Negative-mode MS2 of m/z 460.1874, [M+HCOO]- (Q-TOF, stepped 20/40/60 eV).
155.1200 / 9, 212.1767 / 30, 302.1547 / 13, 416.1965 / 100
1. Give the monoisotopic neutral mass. 415.1889
2. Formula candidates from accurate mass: C17H29N5O5S (+0.6 ppm), C12H30ClN9O3S (+2.7 ppm), C17H34FNO5S2 (+7.1 ppm), C26H23F2N3 (+7.7 ppm); 105 CHNOPSFCl formulas within 10 ppm
3. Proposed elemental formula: C17H29N5O5S
4. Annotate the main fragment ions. 416.1965 C17H30N5O5S-; 212.1767 C11H22N3O-; 155.1200 C8H15N2O-
5. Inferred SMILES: Cn1cc(S(=O)(=O)N2CCCN(CC(=O)NC(C)(C)C)CC2)c(=O)n(C)c1=O
